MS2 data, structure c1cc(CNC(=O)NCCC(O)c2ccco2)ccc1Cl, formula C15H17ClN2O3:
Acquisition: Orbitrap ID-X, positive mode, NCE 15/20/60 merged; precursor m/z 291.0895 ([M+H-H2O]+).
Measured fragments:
# over 30%
79.054; 107.049; 125.015
# 5 to 30%
56.049; 95.049; 105.044; 124.075; 291.090
# up to 5%
53.038; 77.038; 81.033; 197.047
